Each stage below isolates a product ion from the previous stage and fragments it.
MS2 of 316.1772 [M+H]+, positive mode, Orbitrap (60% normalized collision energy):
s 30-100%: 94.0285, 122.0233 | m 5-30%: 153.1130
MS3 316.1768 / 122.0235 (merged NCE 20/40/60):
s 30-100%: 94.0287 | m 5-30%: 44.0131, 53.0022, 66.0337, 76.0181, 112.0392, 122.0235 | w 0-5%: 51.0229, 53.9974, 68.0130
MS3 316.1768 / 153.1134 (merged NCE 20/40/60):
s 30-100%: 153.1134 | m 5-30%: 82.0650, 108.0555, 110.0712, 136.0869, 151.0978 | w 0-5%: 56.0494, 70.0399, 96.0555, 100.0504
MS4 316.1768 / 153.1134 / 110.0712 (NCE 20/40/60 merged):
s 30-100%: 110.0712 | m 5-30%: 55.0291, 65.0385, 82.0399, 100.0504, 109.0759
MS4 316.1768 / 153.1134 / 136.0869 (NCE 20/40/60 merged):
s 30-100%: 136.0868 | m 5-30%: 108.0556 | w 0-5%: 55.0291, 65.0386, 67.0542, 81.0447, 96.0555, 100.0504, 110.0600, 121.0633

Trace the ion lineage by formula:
C16H22N5O2+, minus C10H18N4 gives C6H4NO2+
C16H22N5O2+, minus C9H9NO2 gives C7H13N4+, minus C2H5N gives C5H8N3+
C16H22N5O2+, minus C9H9NO2 gives C7H13N4+, minus H3N gives C7H10N3+
{"formula": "C16H21N5O2", "smiles": "CC(C)n1cnnc1C1CCN(C(=O)c2cncc(O)c2)CC1"}
